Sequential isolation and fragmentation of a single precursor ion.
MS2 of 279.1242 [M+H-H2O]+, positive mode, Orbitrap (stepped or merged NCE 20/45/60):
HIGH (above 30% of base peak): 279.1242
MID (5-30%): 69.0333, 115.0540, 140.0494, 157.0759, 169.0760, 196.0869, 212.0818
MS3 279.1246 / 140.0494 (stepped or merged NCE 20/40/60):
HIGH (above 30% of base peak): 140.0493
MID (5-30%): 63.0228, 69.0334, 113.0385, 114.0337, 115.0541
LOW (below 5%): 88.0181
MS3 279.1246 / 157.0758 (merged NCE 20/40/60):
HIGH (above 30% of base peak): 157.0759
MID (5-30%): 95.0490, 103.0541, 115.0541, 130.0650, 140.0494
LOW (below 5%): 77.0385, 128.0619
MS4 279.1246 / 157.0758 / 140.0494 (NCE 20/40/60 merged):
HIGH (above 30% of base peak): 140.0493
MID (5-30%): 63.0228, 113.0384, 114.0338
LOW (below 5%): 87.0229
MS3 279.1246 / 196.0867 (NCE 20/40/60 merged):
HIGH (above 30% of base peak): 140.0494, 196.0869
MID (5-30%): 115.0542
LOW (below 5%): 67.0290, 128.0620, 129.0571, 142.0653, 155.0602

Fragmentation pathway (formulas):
C16H15N4O+, minus C6H9N3O gives C10H6N+
C16H15N4O+, minus C6H6N2O gives C10H9N2+, minus H3N gives C10H6N+
Question: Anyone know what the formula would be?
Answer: C16H16N4O2
Question: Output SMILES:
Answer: OC(c1ccccc1)c1cnn(Cc2noc(C3CC3)n2)c1
